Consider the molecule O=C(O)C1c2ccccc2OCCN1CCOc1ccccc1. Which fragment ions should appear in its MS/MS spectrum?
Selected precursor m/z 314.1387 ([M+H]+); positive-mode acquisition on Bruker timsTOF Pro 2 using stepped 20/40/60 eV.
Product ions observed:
abundant (> 30 %): m/z 268.134 [C17H18NO2+] 314.139 [C18H20NO4+]
less abundant (5–30 %): m/z 77.040 [C6H5+] 91.055 [C7H7+] 118.042 [C8H6O+] 119.050 [C8H7O+] 121.066 [C8H9O+] 147.069 [C9H9NO+] 164.108 [C10H14NO+] 220.098 [C12H14NO3+]
low abundance (≤ 5 %): m/z 174.092 [C11H12NO+] 192.102 [C11H14NO2+]
